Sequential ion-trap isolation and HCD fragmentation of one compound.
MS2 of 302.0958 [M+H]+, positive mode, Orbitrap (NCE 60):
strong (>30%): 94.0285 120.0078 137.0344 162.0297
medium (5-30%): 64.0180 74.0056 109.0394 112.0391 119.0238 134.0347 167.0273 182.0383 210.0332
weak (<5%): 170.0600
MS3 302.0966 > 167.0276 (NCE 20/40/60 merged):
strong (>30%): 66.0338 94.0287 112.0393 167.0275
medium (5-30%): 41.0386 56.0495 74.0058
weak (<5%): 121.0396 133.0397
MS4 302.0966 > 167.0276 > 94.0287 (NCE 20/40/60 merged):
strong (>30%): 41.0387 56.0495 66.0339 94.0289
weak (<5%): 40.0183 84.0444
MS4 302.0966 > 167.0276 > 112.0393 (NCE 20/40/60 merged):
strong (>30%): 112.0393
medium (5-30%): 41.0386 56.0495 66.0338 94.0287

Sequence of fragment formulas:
C15H16N3O2S+ -(C8H9NO)-> C7H7N2OS+
Predicted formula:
C15H15N3O2S
In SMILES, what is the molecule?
CSc1nc(=O)c2c([nH]1)NC(=O)CC2c1ccc(C)cc1
